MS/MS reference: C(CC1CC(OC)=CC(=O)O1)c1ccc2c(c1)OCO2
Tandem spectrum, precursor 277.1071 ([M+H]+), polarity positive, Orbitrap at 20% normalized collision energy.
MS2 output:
TALL, >30%: 135.0440 [C8H7O2+], 161.0597 [C10H9O2+]
MEDIUM, 5-30%: 131.0491 [C9H7O+], 227.0705 [C14H11O3+], 231.1017 [C14H15O3+], 245.0809 [C14H13O4+], 259.0966 [C15H15O4+], 277.1073 [C15H17O5+]
SHORT, <5%: 109.0647 [C7H9O+], 137.0598 [C8H9O2+], 155.0702 [C8H11O3+], 185.0597 [C12H9O2+], 199.0755 [C13H11O2+], 203.0705 [C12H11O3+], 217.0497 [C12H9O4+]
